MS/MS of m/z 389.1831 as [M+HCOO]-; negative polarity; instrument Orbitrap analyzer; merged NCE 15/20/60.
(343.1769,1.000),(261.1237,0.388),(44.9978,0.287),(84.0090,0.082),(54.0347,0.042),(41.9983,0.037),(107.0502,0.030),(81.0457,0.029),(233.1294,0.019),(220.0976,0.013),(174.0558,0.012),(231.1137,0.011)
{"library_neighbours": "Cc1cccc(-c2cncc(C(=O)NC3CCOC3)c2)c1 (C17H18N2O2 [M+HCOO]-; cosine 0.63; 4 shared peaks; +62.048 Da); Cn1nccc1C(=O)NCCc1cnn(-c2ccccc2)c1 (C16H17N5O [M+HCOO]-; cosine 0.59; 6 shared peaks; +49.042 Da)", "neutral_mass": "344.1848", "formula": "C18H24N4O3", "fragments": "343.1769 C18H23N4O3-; 261.1237 C14H17N2O3-; 84.0090 C3H2NO2-", "neutral_losses": "CH2O2 (formic acid from the adduct) to 343.1769", "groups": "amide; alcohol; aniline nitrogen; benzene ring; morpholine; pyrazole", "smiles": "C1CN(c2ccc(C(=O)NCC(O)c3ccnn3C)cc2C)CCO1"}
